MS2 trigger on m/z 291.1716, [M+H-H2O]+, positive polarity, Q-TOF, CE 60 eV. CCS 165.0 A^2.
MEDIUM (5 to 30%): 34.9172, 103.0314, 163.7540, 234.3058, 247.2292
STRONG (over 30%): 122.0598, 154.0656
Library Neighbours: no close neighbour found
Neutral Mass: 308.1736
Formula: C16H24N2O4
Precursor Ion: C16H23N2O3+
Groups: carboxylic acid, amide, methoxy
Smiles: O=C(NC(C(=O)O)C1CCCC(OC)C1)c1ccc(C)n1C
